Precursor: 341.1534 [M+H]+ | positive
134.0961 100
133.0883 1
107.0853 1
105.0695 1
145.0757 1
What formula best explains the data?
C16H24N2O4S
What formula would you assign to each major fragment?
134.0961 C9H12N+
Structure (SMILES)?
Cc1ccc(N(CC(=O)NCC2CCCO2)S(C)(=O)=O)cc1C
What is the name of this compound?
2-[3,4-dimethyl(methylsulfonyl)anilino]-N-(tetrahydro-2-furanylmethyl)acetamide
Instrument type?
Orbitrap ID-X
Energy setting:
NCE 60%
